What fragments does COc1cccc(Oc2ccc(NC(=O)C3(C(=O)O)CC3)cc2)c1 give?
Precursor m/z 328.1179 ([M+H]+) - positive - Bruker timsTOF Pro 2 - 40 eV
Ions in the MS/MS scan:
93.0577 42
95.0132 70
113.0238 71
169.0525 14
186.0556 87
214.0866 16
216.1026 100
277.0735 17
294.0768 84
310.1076 26
